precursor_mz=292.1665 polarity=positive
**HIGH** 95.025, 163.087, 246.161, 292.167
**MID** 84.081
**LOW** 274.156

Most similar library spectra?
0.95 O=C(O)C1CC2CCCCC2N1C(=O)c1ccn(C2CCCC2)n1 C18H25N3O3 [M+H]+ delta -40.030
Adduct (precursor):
[M+H]+
What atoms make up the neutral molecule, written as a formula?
C15H21N3O3
Assigned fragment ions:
274.156 C15H20N3O2+; 246.161 C14H20N3O+; 163.087 C9H11N2O+; 95.025 C4H3N2O+; 84.081 C5H10N+
Structurally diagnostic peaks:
84.081 = tetrahydropyridinium (piperidine type)
Which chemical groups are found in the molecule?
carboxylic acid, amide, piperidine, pyrazole
Annotation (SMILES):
O=C(O)C1CCCCN1C(=O)c1ccn(C2CCCC2)n1
Which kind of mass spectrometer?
Bruker timsTOF Pro 2
Energy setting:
20/40/60 eV combined
CCS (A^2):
168.5
